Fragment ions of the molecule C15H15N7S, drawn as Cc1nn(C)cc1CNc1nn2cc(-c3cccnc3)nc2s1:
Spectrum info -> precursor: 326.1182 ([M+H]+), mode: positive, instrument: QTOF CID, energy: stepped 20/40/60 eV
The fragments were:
(104.050,24)
(105.047,12)
(109.077,30) "C6H9N2+"
(118.053,24)
(176.028,19)
(218.050,81) "C9H8N5S+"
(220.047,5)
(326.119,100) "C15H16N7S+"
